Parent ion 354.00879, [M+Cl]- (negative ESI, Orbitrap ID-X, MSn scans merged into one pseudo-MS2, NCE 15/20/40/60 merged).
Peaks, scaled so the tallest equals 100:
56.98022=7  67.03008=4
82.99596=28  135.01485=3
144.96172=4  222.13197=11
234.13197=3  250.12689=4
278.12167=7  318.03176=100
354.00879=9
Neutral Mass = 319.0392
Candidate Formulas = C14H11Cl2N5 (+0.7 ppm), C10H11F5NO3P (-0.9 ppm), C18H10NO3P (-1.4 ppm), C13H5N9S (+1.7 ppm), C9H13N5O4S2 (-4.7 ppm); 39 CHNOPSFCl formulas within 5 ppm
Formula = C14H11Cl2N5
Fragments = 318.03176 C14H10Cl2N5-, 144.96172 C6H3Cl2-, 67.03008 C3H3N2-
Smiles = Clc1ccc(CNc2cc(-n3ccnc3)ncn2)c(Cl)c1
